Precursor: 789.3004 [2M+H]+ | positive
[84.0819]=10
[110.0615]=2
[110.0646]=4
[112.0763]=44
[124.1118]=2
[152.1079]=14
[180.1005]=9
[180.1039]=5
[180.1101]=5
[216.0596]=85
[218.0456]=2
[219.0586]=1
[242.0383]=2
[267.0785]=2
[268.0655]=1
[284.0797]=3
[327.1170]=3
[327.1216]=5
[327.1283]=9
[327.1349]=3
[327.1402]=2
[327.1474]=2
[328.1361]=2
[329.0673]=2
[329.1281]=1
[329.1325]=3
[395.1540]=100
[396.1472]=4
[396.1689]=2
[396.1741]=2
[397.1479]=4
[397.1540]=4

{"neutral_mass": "394.1463", "formula": "C21H22N4O2S", "precursor_ion": "C42H45N8O4S2+", "diagnostic_ions": "84.0819 = tetrahydropyridinium (piperidine type)", "smiles": "O=C(Nc1ccc(-c2cn3ccsc3n2)cc1)C1CCN(C(=O)C2CC2)CC1", "instrument": "Bruker timsTOF Pro 2", "collision_energy": "60 eV", "ccs": "282.5"}
